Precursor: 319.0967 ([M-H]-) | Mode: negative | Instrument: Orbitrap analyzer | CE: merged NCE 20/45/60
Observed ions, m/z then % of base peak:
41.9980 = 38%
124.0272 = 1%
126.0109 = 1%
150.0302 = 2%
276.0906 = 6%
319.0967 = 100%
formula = C15H17ClN4O2
smiles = O=c1cc(CN2CCN(c3ccc(Cl)cc3)CC2)[nH]c(=O)[nH]1
name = 6-{[4-(4-chlorophenyl)-1-piperazinyl]methyl}-2,4(1H,3H)-pyrimidinedione
